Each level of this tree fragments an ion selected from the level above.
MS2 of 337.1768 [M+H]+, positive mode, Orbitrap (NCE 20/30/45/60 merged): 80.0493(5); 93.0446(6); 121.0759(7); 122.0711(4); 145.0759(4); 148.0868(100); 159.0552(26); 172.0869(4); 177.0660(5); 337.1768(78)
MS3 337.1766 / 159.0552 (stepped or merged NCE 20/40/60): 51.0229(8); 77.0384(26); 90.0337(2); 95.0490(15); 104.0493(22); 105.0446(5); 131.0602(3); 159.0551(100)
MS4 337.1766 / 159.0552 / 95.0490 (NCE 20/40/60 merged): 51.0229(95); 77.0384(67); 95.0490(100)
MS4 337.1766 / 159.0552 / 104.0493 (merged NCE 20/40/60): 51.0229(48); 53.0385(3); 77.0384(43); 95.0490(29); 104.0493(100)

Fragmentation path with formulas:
C18H21N6O+, minus C9H14N4 gives C9H7N2O+, minus C2HNO gives C7H6N+
FORMULA	C18H20N6O
SMILES	Cc1ccc(N2CC(N(C)C(=O)c3nn(C)c4ccccc34)C2)nn1
